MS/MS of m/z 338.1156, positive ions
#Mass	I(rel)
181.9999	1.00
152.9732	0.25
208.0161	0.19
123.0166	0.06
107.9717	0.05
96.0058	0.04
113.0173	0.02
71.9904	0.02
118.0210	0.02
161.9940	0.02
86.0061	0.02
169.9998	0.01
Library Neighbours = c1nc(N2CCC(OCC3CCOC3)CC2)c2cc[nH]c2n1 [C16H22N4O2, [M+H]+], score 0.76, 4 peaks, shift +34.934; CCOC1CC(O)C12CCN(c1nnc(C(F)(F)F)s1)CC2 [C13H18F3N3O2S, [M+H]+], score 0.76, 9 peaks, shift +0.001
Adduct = [M+H]+
Neutral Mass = 337.1072
Formula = C13H18F3N3O2S
Groups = piperidine, trifluoromethyl
Smiles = FC(F)(F)c1nnc(N2CCC(OCC3CCOC3)CC2)s1
Instrument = Bruker timsTOF Pro 2
Collision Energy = 60 eV
Ccs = 164.6
